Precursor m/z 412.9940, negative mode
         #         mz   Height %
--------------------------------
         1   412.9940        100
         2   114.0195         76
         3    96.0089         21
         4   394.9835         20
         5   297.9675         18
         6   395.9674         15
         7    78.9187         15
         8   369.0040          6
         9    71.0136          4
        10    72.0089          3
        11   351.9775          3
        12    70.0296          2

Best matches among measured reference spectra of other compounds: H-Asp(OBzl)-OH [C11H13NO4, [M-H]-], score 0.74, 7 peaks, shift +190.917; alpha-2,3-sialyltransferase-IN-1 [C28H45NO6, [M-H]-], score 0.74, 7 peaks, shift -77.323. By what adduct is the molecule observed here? [M-H]-. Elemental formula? C16H13BrF2N2O4. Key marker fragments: 78.9187 = bromide. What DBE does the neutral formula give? 10. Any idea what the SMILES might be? NC(CC(=O)Nc1ccc(Oc2cc(F)c(F)cc2Br)cc1)C(=O)O. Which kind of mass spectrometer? Orbitrap ID-X. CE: NCE 20%.
